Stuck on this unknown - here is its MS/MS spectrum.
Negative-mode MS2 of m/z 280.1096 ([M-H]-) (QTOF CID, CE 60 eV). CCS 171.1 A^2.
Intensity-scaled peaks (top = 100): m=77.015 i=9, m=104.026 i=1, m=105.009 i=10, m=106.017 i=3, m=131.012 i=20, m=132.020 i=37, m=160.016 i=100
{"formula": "C16H15N3O2", "smiles": "Cc1noc2ncc(NC(=O)C(C)c3ccccc3)cc12"}
